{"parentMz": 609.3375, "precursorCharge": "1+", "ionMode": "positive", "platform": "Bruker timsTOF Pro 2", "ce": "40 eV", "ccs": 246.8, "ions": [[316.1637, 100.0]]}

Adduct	[2M+Na]+
Neutral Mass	293.1739
Formula	C15H23N3O3
Fragments	316.1637 C15H23N3NaO3+
